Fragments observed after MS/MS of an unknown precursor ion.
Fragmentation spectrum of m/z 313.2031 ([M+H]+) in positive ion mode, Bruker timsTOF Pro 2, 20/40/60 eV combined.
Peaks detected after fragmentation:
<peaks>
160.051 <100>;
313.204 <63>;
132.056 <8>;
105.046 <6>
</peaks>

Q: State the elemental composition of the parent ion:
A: C18H25N4O+
Q: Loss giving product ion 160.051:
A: C10H19N
Q: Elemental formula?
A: C18H24N4O
Q: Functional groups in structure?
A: amide; pyrrolidine; pyrazole; pyrimidine
Q: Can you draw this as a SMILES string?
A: C1N(C(=O)c2cnn3ccc(C)nc23)C2CC(C)(C)CC1(C)C2
